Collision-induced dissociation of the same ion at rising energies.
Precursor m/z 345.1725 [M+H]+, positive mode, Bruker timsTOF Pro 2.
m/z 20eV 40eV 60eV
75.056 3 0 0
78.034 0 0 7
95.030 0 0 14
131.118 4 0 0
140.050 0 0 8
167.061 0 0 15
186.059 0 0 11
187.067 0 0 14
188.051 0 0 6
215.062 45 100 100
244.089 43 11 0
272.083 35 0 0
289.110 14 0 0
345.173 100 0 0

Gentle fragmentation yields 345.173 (C18H22FN4O2+) as the main ion, while stronger fragmentation makes 215.062 (C12H8FN2O+) the main ion.
1. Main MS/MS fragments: 289.110 C14H14FN4O2+, 272.083 C14H11FN3O2+, 244.089 C13H11FN3O+, 215.062 C12H8FN2O+, 187.067 C11H8FN2+, 186.059 C11H7FN2+, 167.061 C11H7N2+, 95.030 C6H4F+
2. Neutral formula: C18H21FN4O2
3. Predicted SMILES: c1cc(F)cc(Nc2ncccc2C(=O)NCC(=O)NC(C)(C)C)c1
